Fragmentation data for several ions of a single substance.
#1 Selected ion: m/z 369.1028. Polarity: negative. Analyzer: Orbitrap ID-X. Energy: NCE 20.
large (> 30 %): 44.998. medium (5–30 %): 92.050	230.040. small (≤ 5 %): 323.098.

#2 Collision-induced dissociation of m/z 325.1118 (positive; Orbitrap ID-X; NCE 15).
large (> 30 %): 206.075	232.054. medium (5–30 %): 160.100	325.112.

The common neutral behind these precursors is 324.1046 from 369.1028 as [M+HCOO]-; 324.1045 from 325.1118 as [M+H]+.
1. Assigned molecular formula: C17H16N4OS
2. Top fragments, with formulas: from the [M+H]+ precursor, 232.054 C11H10N3OS+; 206.075 C10H12N3S+
3. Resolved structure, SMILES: O=C(NCCc1csc(-c2ccccn2)n1)Nc1ccccc1
